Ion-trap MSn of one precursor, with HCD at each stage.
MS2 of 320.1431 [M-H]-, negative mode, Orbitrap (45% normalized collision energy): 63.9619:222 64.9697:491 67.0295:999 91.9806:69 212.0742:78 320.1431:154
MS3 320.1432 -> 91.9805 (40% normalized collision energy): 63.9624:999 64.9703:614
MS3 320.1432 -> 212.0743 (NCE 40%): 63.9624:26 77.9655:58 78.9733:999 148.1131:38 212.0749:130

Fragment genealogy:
C16H22N3O2S- -(C15H20N2)-> CH2NO2S-
C16H22N3O2S- -(C6H8N2)-> C10H14NO2S-
- Which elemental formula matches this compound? C16H23N3O2S
- Suggested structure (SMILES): Cc1cc(C)c(C)c(S(=O)(=O)NCCCn2ccnc2)c1C
